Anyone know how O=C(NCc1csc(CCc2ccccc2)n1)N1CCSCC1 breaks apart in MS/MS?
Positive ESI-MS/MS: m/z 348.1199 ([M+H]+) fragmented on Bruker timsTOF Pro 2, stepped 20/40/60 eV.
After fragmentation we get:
big peaks (over 30%): [202.069, 245.075]
mid-size peaks (5 to 30%): [70.995, 104.053, 130.033, 168.081, 169.088, 204.066, 247.072, 348.120]
small peaks (up to 5%): [70.029, 76.021, 87.026, 91.054, 105.070, 128.063, 132.081, 161.043, 187.046]
Ion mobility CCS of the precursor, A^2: 180.4
